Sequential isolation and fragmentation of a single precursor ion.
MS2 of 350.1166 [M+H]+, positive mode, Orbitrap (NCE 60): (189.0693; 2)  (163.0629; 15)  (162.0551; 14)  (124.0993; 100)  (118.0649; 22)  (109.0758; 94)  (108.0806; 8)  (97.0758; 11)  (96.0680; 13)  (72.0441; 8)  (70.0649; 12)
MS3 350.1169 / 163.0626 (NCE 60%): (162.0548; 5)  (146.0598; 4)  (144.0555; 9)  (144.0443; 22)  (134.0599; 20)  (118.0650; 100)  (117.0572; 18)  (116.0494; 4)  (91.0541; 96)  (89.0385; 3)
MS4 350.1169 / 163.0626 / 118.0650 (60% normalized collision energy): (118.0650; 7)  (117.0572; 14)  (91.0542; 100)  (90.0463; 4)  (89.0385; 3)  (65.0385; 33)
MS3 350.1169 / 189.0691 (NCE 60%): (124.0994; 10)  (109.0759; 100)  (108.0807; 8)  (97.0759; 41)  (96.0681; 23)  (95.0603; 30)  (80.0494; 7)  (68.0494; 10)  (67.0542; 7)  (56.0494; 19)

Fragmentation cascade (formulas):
C16H20N3O4S+, minus C7H11N2O2S gives C9H9NO2+, minus CHO2 gives C8H8N+
C16H20N3O4S+, minus C9H7NO2 gives C7H13N2O2S+
Candidate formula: C16H19N3O4S. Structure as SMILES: CCn1nc(C)c(S(=O)(=O)N2CCc3cc(C(=O)O)ccc32)c1C.
